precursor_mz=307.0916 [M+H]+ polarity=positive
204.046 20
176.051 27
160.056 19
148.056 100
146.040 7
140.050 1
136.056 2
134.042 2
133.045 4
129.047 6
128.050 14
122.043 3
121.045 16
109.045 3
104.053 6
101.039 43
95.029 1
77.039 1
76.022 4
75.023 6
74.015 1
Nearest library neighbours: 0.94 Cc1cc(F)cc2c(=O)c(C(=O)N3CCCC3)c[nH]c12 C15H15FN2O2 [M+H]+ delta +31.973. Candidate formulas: C7H17ClF2N6OS (+0.7 ppm), C9H21Cl2FN4S (-1.6 ppm), C15H15FN2O2S (+1.6 ppm); 60 CHNOPSFCl formulas within 10 ppm. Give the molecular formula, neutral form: C15H15FN2O2S. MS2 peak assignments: 204.046 C11H7FNO2+; 176.051 C10H7FNO+; 160.056 C10H7FN+; 148.056 C9H7FN+; 146.040 C9H5FN+; 128.050 C9H6N+; 104.053 C4H10NS+; 76.022 C2H6NS+. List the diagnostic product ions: 109.045 = fluorobenzyl. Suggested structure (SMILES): Cc1cc(F)cc2c(=O)c(C(=O)N3CCSCC3)c[nH]c12. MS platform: Bruker timsTOF Pro 2. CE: 60 eV. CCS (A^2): 169.0.
